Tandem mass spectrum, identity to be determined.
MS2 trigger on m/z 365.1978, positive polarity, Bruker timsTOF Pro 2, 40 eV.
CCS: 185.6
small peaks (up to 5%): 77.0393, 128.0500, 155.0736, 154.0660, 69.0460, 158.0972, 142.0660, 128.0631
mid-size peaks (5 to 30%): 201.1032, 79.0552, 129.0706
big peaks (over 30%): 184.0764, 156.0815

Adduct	[M+H]+
Neutral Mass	364.1899
Precursor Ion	C21H25N4O2+
Diagnostic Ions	77.0393 = phenyl
Formula	C21H24N4O2
Smiles	CCc1cnc2ccccc2c1C(=O)NC1CC(Cn2cccn2)CC1O
